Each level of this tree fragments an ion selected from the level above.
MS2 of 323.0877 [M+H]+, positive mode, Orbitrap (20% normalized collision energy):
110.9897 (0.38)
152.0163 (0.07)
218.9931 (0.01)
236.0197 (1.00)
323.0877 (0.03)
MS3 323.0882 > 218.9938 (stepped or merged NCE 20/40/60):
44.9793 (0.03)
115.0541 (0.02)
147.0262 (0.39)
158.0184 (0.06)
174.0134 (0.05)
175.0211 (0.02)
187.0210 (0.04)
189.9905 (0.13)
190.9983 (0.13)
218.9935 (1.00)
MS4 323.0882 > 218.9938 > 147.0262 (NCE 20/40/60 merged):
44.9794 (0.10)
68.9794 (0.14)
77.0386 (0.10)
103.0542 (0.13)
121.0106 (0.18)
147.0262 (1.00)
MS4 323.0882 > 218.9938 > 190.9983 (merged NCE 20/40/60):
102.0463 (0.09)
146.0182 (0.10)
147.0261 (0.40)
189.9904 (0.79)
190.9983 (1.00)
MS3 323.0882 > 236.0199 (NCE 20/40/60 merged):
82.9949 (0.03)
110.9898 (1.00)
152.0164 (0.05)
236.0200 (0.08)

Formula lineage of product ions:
C15H19N2O2S2+ -(C4H12N2O)-> C11H7OS2+ -(C2OS)-> C9H7S+
C15H19N2O2S2+ -(C4H12N2O)-> C11H7OS2+ -(CO)-> C10H7S2+
C15H19N2O2S2+ -(C4H9NO)-> C11H10NOS2+
Question: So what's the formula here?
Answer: C15H18N2O2S2
Question: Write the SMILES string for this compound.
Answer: O=C(NCC(c1cccs1)N1CCOCC1)c1cccs1
